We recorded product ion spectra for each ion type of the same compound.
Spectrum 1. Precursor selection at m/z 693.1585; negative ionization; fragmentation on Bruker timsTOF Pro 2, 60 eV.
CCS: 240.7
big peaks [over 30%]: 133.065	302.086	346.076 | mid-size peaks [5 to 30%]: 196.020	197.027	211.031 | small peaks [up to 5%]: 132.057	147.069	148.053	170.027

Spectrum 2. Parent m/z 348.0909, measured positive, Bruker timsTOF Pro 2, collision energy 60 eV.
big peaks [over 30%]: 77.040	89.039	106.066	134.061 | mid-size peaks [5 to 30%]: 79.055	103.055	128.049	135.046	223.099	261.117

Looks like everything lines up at 347.0829 from 693.1585 as [2M-H]-, 347.0836 from 348.0909 as [M+H]+ neutral.
Candidate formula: C17H17NO5S. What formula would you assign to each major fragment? from the [M+H]+ precursor, 134.061 C8H8NO+; 106.066 C7H8N+; 89.039 C7H5+; 79.055 C6H7+; 77.040 C6H5+. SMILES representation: O=C(O)c1cccc(CNS(=O)(=O)c2ccc3c(c2)CCCO3)c1. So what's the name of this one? 3-[(3,4-dihydro-2H-1-benzopyran-6-sulfonamido)methyl]benzoic acid.
